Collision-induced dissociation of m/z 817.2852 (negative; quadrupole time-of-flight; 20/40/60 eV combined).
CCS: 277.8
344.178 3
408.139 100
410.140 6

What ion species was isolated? [2M-H]-. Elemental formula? C22H23N3O3S. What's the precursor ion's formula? C44H45N6O6S2-. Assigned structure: CC(C)(CNC(=O)c1ccc(S(=O)(=O)Nc2ccccc2)cc1)c1ccncc1.
